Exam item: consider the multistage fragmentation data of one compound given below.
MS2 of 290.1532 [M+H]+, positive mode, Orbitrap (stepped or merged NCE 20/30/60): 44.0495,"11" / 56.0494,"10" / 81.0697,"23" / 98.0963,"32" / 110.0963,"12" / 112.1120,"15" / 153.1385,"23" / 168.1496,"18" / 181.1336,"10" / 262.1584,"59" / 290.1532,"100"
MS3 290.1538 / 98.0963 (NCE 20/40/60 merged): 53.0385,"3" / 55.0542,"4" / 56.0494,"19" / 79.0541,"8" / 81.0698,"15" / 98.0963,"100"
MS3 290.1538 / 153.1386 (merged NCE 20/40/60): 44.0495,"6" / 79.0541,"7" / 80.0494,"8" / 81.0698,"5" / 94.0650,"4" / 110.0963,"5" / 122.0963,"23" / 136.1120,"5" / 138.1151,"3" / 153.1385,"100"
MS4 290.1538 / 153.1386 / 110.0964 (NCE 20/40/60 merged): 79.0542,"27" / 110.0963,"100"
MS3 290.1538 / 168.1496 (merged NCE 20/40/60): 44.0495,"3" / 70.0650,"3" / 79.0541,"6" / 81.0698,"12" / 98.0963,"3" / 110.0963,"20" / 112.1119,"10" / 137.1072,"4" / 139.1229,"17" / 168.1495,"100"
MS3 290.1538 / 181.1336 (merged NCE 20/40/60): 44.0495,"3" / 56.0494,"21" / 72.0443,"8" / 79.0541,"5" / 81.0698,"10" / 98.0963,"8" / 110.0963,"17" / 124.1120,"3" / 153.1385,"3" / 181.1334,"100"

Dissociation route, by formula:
C12H24N3O3S+, minus C6H12N2O3S gives C6H12N+
C12H24N3O3S+, minus C3H7NO3S gives C9H17N2+, minus C2H5N gives C7H12N+
C12H24N3O3S+, minus C3H6O3S gives C9H18N3+
C12H24N3O3S+, minus C2H7NO2S gives C10H17N2O+
Predicted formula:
C12H23N3O3S
Propose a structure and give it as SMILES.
C12CCCCC1N(CCNS(=O)(=O)CC)CC(=O)N2
